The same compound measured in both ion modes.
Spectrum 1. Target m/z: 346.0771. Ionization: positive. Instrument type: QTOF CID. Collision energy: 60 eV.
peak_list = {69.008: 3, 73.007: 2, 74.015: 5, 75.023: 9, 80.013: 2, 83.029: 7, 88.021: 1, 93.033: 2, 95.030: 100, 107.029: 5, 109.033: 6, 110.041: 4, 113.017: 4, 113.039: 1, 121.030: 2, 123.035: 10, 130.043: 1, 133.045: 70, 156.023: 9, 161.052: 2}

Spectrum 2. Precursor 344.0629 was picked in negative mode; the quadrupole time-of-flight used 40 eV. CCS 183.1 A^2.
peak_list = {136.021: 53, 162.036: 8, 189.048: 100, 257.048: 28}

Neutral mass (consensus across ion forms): 345.0698 from 346.0771 as [M+H]+, 345.0702 from 344.0629 as [M-H]-
Q: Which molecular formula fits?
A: C15H12FN5O2S
Q: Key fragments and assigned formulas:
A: from the [M-H]- precursor, 189.048 C10H6FN2O-
Q: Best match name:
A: N-(5-ethyl-1,3,4-thiadiazol-2-yl)-1-(4-fluorophenyl)-6-oxo-1,6-dihydropyridazine-3-carboxamide
Q: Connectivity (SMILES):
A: CCc1nnc(NC(=O)c2ccc(=O)n(-c3ccc(F)cc3)n2)s1
